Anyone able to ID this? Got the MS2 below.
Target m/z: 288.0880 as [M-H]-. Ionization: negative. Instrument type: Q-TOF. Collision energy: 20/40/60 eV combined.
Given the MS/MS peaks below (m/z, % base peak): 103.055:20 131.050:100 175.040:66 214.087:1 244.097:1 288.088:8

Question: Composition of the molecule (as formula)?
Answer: C15H15NO5
Question: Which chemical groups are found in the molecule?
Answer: carboxylic acid, amide, benzene ring, morpholine, furan
Question: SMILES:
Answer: Cc1c(C(=O)N2CCOCC2C(=O)O)oc2ccccc12
